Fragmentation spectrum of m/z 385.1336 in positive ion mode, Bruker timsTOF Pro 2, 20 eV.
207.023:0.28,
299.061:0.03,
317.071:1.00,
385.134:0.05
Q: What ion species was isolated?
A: [M+H]+
Q: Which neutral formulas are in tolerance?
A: C19H20N4O3S (+1.9 ppm), C10H21ClN8O6 (-2.4 ppm), C14H18ClFN8O2 (+9.9 ppm); 134 CHNOPSFCl formulas within 10 ppm
Q: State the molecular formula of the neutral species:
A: C19H20N4O3S
Q: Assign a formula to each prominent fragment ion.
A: 317.071 C14H13N4O3S+, 299.061 C14H11N4O2S+
Q: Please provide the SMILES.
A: O=C(CCc1nnc(-c2ccsc2)o1)Nc1ccc(OC2CCCC2)nc1
Q: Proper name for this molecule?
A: N-[6-(cyclopentyloxy)pyridin-3-yl]-3-[5-(thiophen-3-yl)-1,3,4-oxadiazol-2-yl]propanamide
